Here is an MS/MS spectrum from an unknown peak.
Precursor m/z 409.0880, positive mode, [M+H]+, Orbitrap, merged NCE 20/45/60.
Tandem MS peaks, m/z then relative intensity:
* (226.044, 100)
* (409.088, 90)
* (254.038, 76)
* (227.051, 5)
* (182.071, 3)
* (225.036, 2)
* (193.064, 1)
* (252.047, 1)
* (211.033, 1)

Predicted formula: C21H17ClN4OS
SMILES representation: Nc1c(C(=O)NCCc2ccc(Cl)cc2)sc2nc(-c3ccncc3)ccc12
Name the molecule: 3-amino-N-[2-(4-chlorophenyl)ethyl]-6-pyridin-4-ylthieno[2,3-b]pyridine-2-carboxamide
